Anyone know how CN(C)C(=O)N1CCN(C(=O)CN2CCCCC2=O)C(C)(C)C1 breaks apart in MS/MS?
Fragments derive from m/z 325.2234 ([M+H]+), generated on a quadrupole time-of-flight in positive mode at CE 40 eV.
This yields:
72.044(2);84.081(40);112.077(100);140.072(33);141.105(3)
